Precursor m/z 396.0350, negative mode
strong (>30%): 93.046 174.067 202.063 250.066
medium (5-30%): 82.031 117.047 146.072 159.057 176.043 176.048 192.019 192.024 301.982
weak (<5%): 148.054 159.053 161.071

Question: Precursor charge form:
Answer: [M-H]-
Question: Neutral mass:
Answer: 397.0419
Question: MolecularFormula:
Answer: C17H17Cl2N3O2S
Question: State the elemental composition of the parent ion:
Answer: C17H16Cl2N3O2S-
Question: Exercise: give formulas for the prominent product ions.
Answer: 250.066 C11H12N3O2S-, 202.063 C10H8N3O2-, 93.046 C5H5N2-
Question: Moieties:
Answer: amide, thioether, benzene ring, pyridine, aryl chloride
Question: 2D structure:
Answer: CSCCC(NC(=O)c1ccc(Cl)cc1Cl)C(=O)Nc1cccnc1
Question: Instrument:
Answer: Bruker timsTOF Pro 2
Question: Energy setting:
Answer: 40 eV
Question: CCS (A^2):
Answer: 194.1
